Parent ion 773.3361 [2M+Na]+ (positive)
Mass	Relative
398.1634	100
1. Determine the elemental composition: C18H25N5O2S
2. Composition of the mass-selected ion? C36H50N10NaO4S2+
3. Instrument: Bruker timsTOF Pro 2
4. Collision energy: 20 eV
5. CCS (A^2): 280.4
